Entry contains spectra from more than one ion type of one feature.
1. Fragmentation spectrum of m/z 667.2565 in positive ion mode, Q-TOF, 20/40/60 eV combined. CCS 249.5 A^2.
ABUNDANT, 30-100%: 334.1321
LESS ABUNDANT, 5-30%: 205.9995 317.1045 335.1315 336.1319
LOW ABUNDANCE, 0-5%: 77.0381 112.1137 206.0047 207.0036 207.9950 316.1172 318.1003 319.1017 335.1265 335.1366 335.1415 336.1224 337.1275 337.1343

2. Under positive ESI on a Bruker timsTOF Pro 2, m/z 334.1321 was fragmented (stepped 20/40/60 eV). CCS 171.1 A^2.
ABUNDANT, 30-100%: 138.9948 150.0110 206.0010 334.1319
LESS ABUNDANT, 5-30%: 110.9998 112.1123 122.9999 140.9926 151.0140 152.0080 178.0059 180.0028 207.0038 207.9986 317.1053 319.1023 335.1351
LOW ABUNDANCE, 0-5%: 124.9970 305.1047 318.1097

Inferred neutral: 333.1246 from 667.2565 as [2M+H]+, 333.1248 from 334.1321 as [M+H]+
Question: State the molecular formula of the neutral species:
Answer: C17H20ClN3O2
Question: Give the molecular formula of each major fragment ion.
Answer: from the [M+H]+ precursor, 317.1053 C17H18ClN2O2+; 206.0010 C10H5ClNO2+; 178.0059 C9H5ClNO+; 150.0110 C8H5ClN+; 112.1123 C7H14N+
Question: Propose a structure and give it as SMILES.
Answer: CC(N)C1CCCN(C(=O)c2ncoc2-c2ccccc2Cl)C1
